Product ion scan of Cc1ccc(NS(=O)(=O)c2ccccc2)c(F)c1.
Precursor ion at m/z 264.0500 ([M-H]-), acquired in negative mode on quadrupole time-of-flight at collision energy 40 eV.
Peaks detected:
tall (over 30%) at m/z 124.0565 [C7H7FN-].
medium (5 to 30%) at m/z 93.0358	123.0483	141.0001 [C6H5O2S-]	180.0823.
short (up to 5%) at m/z 92.0505 [C6H6N-]	119.0367.
